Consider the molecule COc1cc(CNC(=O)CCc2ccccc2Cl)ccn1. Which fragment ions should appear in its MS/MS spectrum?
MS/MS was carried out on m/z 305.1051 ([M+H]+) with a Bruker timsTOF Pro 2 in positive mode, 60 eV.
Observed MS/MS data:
mz,intensity
80.0503,356
103.0549,847
105.0455,530
110.0607,398
123.0651,725
125.0162,999
137.0715,885
139.0316,427
